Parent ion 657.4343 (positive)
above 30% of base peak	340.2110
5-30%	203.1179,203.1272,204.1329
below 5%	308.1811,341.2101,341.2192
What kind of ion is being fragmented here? [2M+Na]+
Which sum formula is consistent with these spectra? C17H27N5O
Notes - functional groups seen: tertiary amine; urea; piperazine; imidazole
Any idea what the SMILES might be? CCN1CCN(C(=O)NC(C2CC2)C2CC2)CC1c1ncc[nH]1
Instrument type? Bruker timsTOF Pro 2
Energy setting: 20/40/60 eV combined
CCS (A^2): 259.9
